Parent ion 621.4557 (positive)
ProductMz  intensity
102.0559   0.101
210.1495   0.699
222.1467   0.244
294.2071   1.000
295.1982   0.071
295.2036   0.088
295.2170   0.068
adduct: [2M+H]+
formula: C17H30N2O3
rdbe: 4
smiles: NC1CC2CCCC(C1)C2NC(=O)CCOC1CCOCC1
instrument: Bruker timsTOF Pro 2
collision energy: 60 eV
ccs: 247.8
